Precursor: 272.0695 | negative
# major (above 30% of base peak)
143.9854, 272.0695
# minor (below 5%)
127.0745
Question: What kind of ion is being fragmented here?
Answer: [M-H]-
Question: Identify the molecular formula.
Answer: C12H16ClNO4
Question: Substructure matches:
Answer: carboxylic acid; amide; furan; aryl chloride
Question: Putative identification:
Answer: 3-[(5-chlorofuran-2-yl)formamido]-3-ethylpentanoic acid
Question: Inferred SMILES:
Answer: CCC(CC)(CC(=O)O)NC(=O)c1ccc(Cl)o1
Question: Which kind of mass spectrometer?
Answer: Bruker timsTOF Pro 2
Question: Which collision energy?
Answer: stepped 20/40/60 eV
Question: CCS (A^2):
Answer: 162.6
